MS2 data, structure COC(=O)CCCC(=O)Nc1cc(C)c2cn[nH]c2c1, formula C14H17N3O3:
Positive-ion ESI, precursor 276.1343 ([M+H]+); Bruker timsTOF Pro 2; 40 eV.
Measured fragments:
质荷比;相对强度;归属
94.066;2;
101.060;12;C5H9O2+
104.050;15;
119.061;7;C7H7N2+
121.077;8;
131.061;25;C8H7N2+
133.064;34;
146.072;43;C8H8N3+
148.088;100;C8H10N3+
149.071;4;
160.089;3;C9H10N3+
174.066;9;C9H8N3O+
184.087;3;C11H10N3+
216.114;14;C12H14N3O+
